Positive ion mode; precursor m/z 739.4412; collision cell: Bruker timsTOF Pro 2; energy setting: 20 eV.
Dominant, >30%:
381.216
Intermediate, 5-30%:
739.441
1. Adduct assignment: [2M+Na]+
2. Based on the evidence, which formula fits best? C21H30N2O3
